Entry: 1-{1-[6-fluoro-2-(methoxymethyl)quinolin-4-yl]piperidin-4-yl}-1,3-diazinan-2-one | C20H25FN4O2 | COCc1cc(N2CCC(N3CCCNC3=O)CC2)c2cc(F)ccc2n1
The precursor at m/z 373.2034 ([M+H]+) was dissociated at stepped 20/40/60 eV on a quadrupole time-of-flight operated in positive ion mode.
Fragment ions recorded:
peaks <- data.frame(Mz = c(139.087, 167.119, 187.067, 213.083, 241.114, 243.129, 341.177, 373.204),
  h = c(29, 15, 13, 23, 17, 5, 8, 100),
  ion = c(NA, NA, "C11H8FN2+", "C13H10FN2+", "C15H14FN2+", "C15H16FN2+", "C19H22FN4O+", "C20H26FN4O2+"))
Collision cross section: 191.8
